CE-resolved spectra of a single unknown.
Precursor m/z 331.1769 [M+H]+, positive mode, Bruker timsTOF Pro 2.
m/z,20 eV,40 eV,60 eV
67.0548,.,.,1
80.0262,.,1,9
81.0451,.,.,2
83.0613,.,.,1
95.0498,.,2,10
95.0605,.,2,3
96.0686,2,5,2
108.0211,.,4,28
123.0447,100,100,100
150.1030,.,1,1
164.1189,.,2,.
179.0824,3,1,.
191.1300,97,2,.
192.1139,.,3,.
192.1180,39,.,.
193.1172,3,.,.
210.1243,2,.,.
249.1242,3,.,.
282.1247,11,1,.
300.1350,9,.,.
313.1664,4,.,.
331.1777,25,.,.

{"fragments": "282.1247 C16H16N3O2+, 191.1300 C10H15N4+, 123.0447 C7H7O2+, 95.0498 C6H7O+", "formula": "C17H22N4O3", "smiles": "c1(C(=O)NC2CCC(=O)N(C)C2c2ccnn2C)ccoc1CC"}
